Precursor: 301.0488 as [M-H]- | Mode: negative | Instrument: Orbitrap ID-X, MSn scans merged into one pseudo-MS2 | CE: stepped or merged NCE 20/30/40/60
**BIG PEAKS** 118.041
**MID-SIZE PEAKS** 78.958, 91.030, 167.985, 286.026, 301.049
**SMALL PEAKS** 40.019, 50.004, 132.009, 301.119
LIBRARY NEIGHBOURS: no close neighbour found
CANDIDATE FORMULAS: C17H9F3O2 (+2.0 ppm), C13H11N4O3P (-2.6 ppm), C14H11ClN4O2 (-3.2 ppm), C15H14N2OS2 (+4.4 ppm), C9H8F2N6O4 (-4.7 ppm); 37 CHNOPSFCl formulas within 5 ppm
FORMULA: C14H11ClN4O2
PRECURSOR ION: C14H10ClN4O2-
SMILES: COc1ccc(NC(=O)c2ccc3nccn3n2)cc1Cl
